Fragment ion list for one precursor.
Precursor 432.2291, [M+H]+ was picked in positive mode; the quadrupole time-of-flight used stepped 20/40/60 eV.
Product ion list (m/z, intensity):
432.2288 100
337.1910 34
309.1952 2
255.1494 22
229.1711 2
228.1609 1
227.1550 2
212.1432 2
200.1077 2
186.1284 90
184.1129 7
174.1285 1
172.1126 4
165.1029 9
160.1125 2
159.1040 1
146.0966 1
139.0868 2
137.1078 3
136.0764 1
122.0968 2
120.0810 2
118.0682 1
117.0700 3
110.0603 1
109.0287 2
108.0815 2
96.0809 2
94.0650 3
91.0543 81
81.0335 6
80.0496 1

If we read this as [M+H]+, the neutral should be 432.2291 - 1.0073 = 431.2218 Da.
With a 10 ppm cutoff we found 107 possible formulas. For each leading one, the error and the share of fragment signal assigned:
C23H30FN3O4 -0.5 ppm, 100%
C19H29N9OS +0.6 ppm, 99%
C26H29N3O3 +2.2 ppm, 100%
Tie-break: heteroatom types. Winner C26H29N3O3 (+2.2 ppm, RDBE 14); runner-up C23H30FN3O4 needs more element kinds.
Working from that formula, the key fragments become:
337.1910 C21H25N2O2+, loss of C5H5NO
255.1494 C16H19N2O+, loss of C10H11NO2
186.1284 C13H16N+, loss of C13H14N2O3
165.1029 C9H13N2O+, loss of C17H17NO2
91.0543 C7H7+, loss of C19H23N3O3; benzyl/tropylium
Putative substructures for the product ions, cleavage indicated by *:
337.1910 *Cc1ccc(C(=O)N2CCC3C(CCCN3Cc3ccccc3)C2)o1
255.1494 *C(=O)N1CCC2C(CCCN2Cc2ccccc2)C1
165.1029 *C(=O)N1CCC2C(CCCN2*)C1
91.0543 *Cc1ccccc1
Hence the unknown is O=C(c1ccc(Cn2ccccc2=O)o1)N1CCC2C(CCCN2Cc2ccccc2)C1, corresponding to C26H29N3O3.
